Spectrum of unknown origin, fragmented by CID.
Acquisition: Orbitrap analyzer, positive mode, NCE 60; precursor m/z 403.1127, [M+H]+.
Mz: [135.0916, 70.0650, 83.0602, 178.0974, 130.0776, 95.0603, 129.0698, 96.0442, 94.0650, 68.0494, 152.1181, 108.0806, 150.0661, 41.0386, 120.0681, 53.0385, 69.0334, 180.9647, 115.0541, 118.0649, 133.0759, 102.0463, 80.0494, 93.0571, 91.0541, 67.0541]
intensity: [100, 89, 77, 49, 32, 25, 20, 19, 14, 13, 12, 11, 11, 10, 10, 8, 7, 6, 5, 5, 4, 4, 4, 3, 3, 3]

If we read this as [M+H]+, the neutral should be 403.1127 - 1.0073 = 402.1054 Da.
Allowing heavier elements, C19H23BrN4O fits at -0.2 ppm (RDBE 10).
Candidate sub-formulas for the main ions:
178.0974 C9H12N3O+, loss of C10H12BrN
135.0916 C8H11N2+, loss of C11H13BrN2O
130.0776 C10H10+, loss of C9H14BrN4O
83.0602 C4H7N2+, loss of C15H17BrN2O
70.0650 C4H8N+, loss of C15H16BrN3O; pyrrolinium (proline/pyrrolidine immonium)
Substructures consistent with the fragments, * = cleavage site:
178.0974 *C(=O)N1CCC(n2cc(C)cn2)C1
135.0916 *CCC(C*)n1cc(C)cn1
130.0776 *CC1(c2cccc(*)c2)CC1
83.0602 *n1cc(C)cn1
Note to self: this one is Cc1cnn(C2CCN(C(=O)NCC3(c4cccc(Br)c4)CC3)C2)c1, C19H23BrN4O.
